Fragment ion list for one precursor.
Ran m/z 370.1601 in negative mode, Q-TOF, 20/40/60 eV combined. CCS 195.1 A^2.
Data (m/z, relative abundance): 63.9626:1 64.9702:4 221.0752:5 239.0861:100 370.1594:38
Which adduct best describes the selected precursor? [M-H]-. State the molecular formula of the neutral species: C20H25N3O2S. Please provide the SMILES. O=S(=O)(NCC1CCN(c2ccccc2)C1)N1CCc2ccccc2C1.
